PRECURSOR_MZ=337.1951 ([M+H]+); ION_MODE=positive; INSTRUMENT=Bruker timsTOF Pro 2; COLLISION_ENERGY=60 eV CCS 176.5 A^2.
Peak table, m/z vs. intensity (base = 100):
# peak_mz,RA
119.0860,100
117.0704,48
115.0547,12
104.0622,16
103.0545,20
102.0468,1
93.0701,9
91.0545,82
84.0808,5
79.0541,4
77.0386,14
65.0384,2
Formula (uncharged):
C18H28N2O2S
In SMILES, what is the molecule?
Cc1ccccc1C(C)N1CCC(N2CCS(=O)(=O)CC2)CC1
